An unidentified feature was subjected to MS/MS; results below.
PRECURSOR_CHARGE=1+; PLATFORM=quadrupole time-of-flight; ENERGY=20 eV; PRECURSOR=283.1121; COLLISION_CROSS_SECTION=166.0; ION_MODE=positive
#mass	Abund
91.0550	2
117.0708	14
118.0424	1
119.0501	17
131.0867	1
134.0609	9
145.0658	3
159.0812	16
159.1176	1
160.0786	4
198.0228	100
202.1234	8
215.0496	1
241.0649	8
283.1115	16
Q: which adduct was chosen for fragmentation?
[M+H]+
Formula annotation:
C13H18N2O3S
Connectivity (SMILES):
C=CCC(C)NC(=O)c1cccc(CS(N)(=O)=O)c1
